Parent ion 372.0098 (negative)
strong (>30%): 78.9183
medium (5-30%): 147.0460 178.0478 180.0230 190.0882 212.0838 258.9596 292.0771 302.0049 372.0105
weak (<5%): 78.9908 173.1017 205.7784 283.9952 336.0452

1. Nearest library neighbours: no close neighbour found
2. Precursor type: [M-H]-
3. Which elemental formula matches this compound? C14H16BrNO6
4. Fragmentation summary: 302.0049 C11H13BrNO4-, 283.9952 C11H11BrNO3-, 190.0882 C11H12NO2-, 147.0460 C9H7O2-, 78.9183 Br-
5. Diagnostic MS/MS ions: 78.9183 = bromide
6. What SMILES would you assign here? COc1cc(C(=O)N2CCOC(C(=O)O)C2)cc(OC)c1Br
7. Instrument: Bruker timsTOF Pro 2
8. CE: 40 eV
9. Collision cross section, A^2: 177.6
